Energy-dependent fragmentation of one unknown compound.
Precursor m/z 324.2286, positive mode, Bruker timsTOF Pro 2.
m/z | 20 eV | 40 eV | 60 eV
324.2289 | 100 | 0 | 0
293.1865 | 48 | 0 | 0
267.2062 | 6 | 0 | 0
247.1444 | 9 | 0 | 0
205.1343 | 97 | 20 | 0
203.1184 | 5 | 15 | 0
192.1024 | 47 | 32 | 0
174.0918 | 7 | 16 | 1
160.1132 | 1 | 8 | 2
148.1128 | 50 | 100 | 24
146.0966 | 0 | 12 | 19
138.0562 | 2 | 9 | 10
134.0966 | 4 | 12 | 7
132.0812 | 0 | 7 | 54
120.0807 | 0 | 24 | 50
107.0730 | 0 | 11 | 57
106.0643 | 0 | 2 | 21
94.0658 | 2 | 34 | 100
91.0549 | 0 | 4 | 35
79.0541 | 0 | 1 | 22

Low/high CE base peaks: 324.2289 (C17H30N3O3+) / 94.0658 (C6H8N+).
ADDUCT: [M+H]+
FORMULA: C17H29N3O3
SMILES: CCOCC(O)CN1CCCCC1c1ccc(C(=O)NC)n1C
